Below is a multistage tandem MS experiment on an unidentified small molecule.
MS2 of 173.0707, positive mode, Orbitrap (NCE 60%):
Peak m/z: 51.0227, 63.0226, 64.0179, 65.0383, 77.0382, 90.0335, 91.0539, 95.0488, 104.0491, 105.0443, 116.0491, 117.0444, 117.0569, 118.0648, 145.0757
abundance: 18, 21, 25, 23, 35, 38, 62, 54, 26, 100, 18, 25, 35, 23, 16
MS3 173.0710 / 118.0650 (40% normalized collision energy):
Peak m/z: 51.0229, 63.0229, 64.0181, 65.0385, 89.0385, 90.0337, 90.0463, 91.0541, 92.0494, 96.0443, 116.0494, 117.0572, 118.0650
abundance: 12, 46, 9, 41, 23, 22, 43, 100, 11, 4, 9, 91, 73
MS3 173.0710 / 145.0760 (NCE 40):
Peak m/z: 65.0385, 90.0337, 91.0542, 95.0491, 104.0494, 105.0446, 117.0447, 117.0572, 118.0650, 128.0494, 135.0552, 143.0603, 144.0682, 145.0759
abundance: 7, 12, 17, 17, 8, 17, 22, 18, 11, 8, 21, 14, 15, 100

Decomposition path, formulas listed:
C10H9N2O+, minus C2HNO gives C8H8N+
C10H9N2O+, minus CO gives C9H9N2+
adduct	[M+H-H2O]+
formula	C10H10N2O2
smiles	n1c(C)cc(C)n2ccc(C(=O)O)c12
